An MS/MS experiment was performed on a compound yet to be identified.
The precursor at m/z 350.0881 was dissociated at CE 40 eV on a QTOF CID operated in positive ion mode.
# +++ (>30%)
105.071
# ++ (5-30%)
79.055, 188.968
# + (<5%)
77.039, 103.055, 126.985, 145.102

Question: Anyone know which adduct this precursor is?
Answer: [M+H]+
Question: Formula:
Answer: C17H19NO3S2
Question: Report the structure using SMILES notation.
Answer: Cc1cccc(CN(C(=O)c2sccc2S(C)(=O)=O)C2CC2)c1
